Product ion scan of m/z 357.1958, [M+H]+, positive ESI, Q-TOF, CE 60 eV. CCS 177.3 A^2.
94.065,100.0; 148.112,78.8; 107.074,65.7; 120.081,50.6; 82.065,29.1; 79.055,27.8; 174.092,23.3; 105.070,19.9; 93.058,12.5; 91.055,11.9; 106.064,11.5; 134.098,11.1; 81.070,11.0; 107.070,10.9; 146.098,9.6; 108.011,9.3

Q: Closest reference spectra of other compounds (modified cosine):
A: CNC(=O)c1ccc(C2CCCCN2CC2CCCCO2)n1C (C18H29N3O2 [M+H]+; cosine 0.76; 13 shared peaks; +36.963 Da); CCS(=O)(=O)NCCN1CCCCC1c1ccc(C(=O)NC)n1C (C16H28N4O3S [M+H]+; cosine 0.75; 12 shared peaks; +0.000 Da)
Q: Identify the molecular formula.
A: C16H28N4O3S
Q: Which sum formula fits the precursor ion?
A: C16H29N4O3S+
Q: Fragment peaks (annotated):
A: 148.112 C10H14N+, 107.074 C7H9N+, 94.065 C6H8N+
Q: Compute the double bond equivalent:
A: 5
Q: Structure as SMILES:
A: CNC(=O)c1ccc(C2CCCCN2CCCNS(C)(=O)=O)n1C
